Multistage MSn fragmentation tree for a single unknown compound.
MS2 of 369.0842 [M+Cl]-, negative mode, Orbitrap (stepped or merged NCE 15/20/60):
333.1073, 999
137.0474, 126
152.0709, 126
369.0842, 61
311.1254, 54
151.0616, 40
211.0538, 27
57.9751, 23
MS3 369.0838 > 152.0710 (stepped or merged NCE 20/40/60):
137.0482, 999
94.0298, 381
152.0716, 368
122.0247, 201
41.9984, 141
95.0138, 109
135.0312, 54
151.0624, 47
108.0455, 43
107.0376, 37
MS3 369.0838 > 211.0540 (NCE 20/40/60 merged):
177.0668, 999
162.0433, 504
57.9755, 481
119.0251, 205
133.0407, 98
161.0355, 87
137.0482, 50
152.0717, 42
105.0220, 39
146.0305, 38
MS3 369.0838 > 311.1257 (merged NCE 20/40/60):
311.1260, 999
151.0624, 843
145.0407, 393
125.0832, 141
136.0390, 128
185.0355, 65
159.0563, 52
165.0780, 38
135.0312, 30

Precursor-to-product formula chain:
C17H19ClFN2O2S- -(C9H9ClFNS)-> C8H10NO2-
C17H19ClFN2O2S- -(C8H8ClF)-> C9H11N2O2S-
FORMULA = C17H19FN2O2S
SMILES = N(CCc1ccc(F)cc1)C(=S)Nc1cc(OC)cc(OC)c1
NAME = 1-(3,5-dimethoxyphenyl)-3-[2-(4-fluorophenyl)ethyl]thiourea
